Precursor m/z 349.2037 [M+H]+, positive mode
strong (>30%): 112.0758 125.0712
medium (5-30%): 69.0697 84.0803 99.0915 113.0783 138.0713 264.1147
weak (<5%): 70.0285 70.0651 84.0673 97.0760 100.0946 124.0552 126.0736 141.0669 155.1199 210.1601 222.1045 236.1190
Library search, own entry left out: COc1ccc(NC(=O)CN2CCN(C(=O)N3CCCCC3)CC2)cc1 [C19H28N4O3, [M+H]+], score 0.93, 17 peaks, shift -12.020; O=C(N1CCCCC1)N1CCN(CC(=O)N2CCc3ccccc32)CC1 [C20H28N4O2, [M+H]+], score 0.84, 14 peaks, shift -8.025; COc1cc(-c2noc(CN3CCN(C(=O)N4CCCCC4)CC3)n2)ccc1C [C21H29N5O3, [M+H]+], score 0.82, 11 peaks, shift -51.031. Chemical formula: C18H25FN4O2. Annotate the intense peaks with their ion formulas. 264.1147 C13H15FN3O2+, 125.0712 C6H9N2O+, 112.0758 C6H10NO+, 99.0915 C5H11N2+, 69.0697 C5H9+. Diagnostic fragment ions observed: 84.0803 = tetrahydropyridinium (piperidine type). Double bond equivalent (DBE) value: 8. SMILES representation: O=C(CN1CCN(C(=O)N2CCCCC2)CC1)Nc1ccc(F)cc1. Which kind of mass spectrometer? Bruker timsTOF Pro 2. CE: 40 eV. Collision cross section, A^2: 190.6.
